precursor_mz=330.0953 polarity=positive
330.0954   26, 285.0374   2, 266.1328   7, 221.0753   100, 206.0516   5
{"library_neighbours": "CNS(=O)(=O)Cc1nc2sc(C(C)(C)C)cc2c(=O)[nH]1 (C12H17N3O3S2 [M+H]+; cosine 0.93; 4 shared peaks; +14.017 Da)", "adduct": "[M+H]+", "formula": "C13H19N3O3S2", "fragments": "221.0753 C11H13N2OS+, 206.0516 C10H10N2OS+", "smiles": "CN(C)S(=O)(=O)Cc1nc2sc(C(C)(C)C)cc2c(=O)[nH]1", "instrument": "Bruker timsTOF Pro 2", "collision_energy": "20 eV"}
